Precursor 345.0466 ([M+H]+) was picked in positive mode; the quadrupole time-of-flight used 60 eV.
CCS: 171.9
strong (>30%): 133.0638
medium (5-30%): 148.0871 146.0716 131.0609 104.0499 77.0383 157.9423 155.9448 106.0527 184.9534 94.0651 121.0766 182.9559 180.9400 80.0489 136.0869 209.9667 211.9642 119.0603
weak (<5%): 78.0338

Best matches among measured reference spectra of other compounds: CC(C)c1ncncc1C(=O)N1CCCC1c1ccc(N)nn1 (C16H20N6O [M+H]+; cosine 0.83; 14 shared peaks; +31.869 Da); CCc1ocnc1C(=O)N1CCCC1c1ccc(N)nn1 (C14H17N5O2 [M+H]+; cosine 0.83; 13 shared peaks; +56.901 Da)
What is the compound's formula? C14H13BrN6
Annotated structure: Brc1cnc(N2CCCC2c2ccc(N)nn2)c(C#N)c1
